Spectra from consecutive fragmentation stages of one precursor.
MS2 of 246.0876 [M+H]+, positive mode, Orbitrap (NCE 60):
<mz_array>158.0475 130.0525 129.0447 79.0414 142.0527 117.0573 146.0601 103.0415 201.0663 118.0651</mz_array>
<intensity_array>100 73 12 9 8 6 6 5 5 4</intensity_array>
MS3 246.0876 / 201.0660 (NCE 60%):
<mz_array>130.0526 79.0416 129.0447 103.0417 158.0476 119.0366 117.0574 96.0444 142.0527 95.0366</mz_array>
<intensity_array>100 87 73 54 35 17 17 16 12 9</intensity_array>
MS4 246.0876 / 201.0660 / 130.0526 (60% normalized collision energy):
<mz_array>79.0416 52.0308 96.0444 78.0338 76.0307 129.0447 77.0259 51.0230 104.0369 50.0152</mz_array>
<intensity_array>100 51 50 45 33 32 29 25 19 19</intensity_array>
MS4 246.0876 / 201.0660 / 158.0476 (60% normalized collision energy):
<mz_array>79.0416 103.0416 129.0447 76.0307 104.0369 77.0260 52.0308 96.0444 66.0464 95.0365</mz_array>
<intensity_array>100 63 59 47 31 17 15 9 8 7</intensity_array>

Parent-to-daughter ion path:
C12H12N3O3+, minus CH3NO gives C11H9N2O2+, minus C2H3O gives C9H6N2O+
So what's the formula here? C12H11N3O3. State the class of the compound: Bipyridines and oligopyridines. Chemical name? Dipyrimicin B. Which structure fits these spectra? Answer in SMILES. COc1cc(C(N)=O)nc(-c2ccccn2)c1O.
